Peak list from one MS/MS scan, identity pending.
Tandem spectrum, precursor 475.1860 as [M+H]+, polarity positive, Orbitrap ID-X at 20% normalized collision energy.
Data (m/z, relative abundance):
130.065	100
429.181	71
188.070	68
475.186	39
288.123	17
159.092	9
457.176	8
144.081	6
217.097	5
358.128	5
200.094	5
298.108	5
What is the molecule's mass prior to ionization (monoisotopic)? 474.1791. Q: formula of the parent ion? C27H27N2O6+. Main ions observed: 429.181 C26H25N2O4+, 188.070 C11H10NO2+, 130.065 C9H8N+. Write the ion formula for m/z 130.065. C9H8N+. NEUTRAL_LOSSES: CH2O2 (formic acid (or H2O + CO)) to 429.181. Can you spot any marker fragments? 159.092 = tryptophan immonium, 130.065 = indolylmethyl (quinolinium). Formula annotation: C27H26N2O6. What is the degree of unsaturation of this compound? 16. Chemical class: Organic acids and derivatives > Carboxylic acids and derivatives. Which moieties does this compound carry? carboxylic acid; amide; benzene ring; indole. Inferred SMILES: C(c1c[nH]c2ccccc12)C(NC(=O)COc1ccc2c3c(c(=O)oc2c1C)CCCC3)C(=O)O. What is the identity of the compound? EiM07-17243.
